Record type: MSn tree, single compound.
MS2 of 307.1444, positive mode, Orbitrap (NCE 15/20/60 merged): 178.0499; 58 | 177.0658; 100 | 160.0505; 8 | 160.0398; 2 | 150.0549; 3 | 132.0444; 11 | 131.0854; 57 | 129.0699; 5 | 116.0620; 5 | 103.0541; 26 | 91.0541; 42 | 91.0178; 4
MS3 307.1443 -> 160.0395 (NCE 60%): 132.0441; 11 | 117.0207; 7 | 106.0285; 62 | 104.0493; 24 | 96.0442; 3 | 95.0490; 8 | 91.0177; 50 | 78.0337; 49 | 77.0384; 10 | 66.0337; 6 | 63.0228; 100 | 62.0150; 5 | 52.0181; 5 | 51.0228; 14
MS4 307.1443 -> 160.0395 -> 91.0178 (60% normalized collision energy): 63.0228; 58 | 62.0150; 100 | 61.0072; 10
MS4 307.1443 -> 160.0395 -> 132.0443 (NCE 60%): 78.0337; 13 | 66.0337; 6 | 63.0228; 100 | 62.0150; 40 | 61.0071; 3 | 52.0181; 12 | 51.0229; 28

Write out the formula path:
C19H19N2O2+ -(C10H13N)-> C9H6NO2+ -(CO)-> C8H6NO+
- Which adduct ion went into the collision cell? [M+H]+
- Molecular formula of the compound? C19H18N2O2
- Top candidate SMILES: Cc1nc2c(C(=O)NC3(c4ccccc4)CCC3)cccc2o1
